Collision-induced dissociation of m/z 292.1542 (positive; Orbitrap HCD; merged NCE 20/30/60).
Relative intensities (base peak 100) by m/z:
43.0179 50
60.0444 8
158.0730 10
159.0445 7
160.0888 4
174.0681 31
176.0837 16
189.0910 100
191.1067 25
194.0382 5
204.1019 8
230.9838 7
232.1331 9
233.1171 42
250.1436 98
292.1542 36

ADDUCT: [M+H]+
NEUTRAL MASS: 291.1471
FORMULA: C16H21NO4
GROUPS: amide; ketone; methoxy; benzene ring
SMILES: COc1ccc(OC)c2c1CCC(NC(C)=O)(C(C)=O)C2
